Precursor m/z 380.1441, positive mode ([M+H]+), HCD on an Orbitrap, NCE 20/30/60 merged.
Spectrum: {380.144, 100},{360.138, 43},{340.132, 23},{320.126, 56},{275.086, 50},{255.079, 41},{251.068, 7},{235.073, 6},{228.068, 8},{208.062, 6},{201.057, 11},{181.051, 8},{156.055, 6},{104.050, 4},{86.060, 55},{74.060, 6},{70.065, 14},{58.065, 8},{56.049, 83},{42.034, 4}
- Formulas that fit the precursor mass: C16H16F3N7O (-0.1 ppm), C9H24F2N7O3PS (+0.3 ppm), C16H24F2NO5P (+2.1 ppm), C13H17N9O5 (+4.1 ppm), C15H21ClF3N5O (-4.9 ppm); 52 CHNOPSFCl formulas within 5 ppm
- Chemical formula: C16H16F3N7O
- Candidate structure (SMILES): N#Cc1cnc(Nc2cc(NCC3CNCCO3)c(C(F)(F)F)cn2)cn1
